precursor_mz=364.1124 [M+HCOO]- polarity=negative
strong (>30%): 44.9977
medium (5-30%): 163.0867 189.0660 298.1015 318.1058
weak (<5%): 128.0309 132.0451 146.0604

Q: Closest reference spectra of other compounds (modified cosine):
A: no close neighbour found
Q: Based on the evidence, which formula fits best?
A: C16H18FN3OS
Q: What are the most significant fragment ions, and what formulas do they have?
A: 318.1058 C16H17FN3OS-, 298.1015 C16H16N3OS-, 146.0604 C9H8NO-
Q: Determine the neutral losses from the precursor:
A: CH2O2 (formic acid from the adduct) to 318.1058
Q: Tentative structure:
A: O=C(CCc1ccccc1F)NC1CCN(c2nccs2)C1
Q: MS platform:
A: Orbitrap ID-X
Q: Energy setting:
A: stepped or merged NCE 15/20/60
